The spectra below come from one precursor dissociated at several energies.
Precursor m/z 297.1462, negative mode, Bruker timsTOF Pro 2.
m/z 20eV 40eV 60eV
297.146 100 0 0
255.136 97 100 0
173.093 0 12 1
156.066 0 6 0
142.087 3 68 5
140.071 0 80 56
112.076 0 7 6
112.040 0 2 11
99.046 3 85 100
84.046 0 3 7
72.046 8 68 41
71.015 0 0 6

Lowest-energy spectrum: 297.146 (C14H21N2O5-) on top. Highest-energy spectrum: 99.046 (C5H7O2-) on top.
ADDUCT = [M-H]-
FRAGMENTS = 255.136 C12H19N2O4-, 173.093 C7H13N2O3-, 142.087 C7H12NO2-, 140.071 C7H10NO2-, 112.040 C5H6NO2-, 99.046 C5H7O2-, 72.046 C3H6NO-
FORMULA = C14H22N2O5
SMILES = CC(=O)N(CC(=O)O)CC1CN(C(=O)C2CCC2)CCO1
